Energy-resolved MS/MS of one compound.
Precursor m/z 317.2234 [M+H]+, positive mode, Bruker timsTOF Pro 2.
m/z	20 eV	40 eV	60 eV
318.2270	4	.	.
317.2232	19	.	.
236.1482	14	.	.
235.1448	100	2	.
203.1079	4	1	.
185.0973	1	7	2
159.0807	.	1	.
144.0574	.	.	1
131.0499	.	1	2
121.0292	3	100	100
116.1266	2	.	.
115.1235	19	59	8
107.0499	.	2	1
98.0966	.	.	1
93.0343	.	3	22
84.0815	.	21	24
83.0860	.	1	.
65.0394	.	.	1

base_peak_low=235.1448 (C13H19N2O2+); base_peak_high=121.0292 (C7H5O2+)
1. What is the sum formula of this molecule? C19H28N2O2
2. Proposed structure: CNCC1CCN(C(=O)c2ccccc2OC2CCCCC2)C1
